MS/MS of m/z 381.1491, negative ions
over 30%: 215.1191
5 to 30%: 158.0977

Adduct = [M+HCOO]-
Neutral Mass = 336.1508
Formula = C17H24N2O3S
Smiles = CCS(=O)(=O)CCN(C)C(=O)NCC1C2Cc3ccccc3C12
Instrument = Bruker timsTOF Pro 2
Collision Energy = 20 eV
Ccs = 192.7
